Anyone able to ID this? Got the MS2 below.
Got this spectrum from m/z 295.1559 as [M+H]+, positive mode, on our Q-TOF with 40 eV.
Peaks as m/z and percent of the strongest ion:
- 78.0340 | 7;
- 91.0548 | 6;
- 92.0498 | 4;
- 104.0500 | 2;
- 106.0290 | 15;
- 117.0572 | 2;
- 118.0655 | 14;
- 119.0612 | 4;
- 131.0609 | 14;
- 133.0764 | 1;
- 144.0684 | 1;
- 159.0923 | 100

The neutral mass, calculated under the [M+H]+ assumption, is 295.1559 - 1.0073 = 294.1486 Da.
There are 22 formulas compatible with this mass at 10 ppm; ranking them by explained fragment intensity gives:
C14H19FN4O2 -2.0 ppm, 100%
C17H18N4O +1.9 ppm, 99%
C15H23N2O2P -3.7 ppm, 99%
Rather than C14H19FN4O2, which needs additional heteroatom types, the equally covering C17H18N4O is selected (+1.9 ppm, RDBE 11).
Assigned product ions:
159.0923 C10H11N2+, loss of C7H8N2O
131.0609 C8H7N2+, loss of C9H12N2O
119.0612 C7H7N2+, loss of C10H12N2O
106.0290 C6H4NO+, loss of C11H15N3
78.0340 C5H4N+, loss of C12H15N3O
Substructures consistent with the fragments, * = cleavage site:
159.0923 *Cc1nc2ccccc2n1CC
119.0612 *c1nc2ccccc2n1*
106.0290 *C(=O)c1cccnc1
78.0340 *c1cccnc1
The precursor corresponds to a C17H18N4O species with structure CCn1c(CN(C)C(=O)c2cccnc2)nc2ccccc21.
